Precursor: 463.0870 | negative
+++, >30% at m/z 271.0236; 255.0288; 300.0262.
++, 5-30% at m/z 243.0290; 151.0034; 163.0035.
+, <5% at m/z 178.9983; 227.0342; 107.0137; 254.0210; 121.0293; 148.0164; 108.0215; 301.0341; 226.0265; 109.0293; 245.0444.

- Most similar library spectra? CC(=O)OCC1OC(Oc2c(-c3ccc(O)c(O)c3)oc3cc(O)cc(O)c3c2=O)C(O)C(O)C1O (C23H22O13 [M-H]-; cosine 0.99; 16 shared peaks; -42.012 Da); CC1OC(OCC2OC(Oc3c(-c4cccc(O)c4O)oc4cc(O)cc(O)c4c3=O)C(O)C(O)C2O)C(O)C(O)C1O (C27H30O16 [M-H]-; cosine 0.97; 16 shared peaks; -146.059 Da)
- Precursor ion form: [M-H]-
- What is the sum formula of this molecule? C21H20O12
- Fragment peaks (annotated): 300.0262 C15H8O7-, 271.0236 C14H7O6-, 255.0288 C14H7O5-, 163.0035 C8H3O4-, 151.0034 C7H3O4-
- So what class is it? Flavonoids / Flavonoid glycosides
- Natural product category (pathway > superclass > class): Shikimates and Phenylpropanoids / Flavonoids
- Tentative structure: O=c1c(OC2OC(CO)C(O)C(O)C2O)c(-c2ccc(O)c(O)c2)oc2cc(O)cc(O)c12
- Reported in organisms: Hypericum perforatum, Malus pumila and 1008 more
- Which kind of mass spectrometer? Orbitrap ID-X
- Energy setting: NCE 60%
